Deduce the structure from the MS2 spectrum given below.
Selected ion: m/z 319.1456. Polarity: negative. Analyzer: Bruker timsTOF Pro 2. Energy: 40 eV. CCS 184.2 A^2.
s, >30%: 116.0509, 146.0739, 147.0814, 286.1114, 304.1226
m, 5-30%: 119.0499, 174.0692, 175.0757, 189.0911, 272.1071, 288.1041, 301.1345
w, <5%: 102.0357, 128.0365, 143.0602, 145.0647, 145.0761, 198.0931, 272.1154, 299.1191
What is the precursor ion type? [M-H]-. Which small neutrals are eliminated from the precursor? CH3 (a methyl radical) to 304.1226. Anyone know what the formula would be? C20H20N2O2. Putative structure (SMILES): CN(Cc1ccc(C#N)cc1)C(=O)c1cc2c(cc1O)CCCC2.
